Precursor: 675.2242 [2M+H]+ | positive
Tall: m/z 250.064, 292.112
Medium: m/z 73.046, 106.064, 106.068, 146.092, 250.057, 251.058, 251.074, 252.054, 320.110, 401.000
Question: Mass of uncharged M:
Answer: 337.1096
Question: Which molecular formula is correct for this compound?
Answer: C15H19N3O4S
Question: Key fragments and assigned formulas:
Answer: 250.064 C11H12N3O2S+, 106.064 C7H8N+
Question: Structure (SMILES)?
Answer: CCC(Cc1ccc(NS(=O)(=O)c2cn[nH]c2C)cc1)C(=O)O
Question: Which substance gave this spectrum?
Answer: 2-{[4-(5-methyl-1H-pyrazole-4-sulfonamido)phenyl]methyl}butanoic acid
Question: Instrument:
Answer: Bruker timsTOF Pro 2
Question: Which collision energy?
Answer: 60 eV
Question: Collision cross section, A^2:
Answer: 241.7
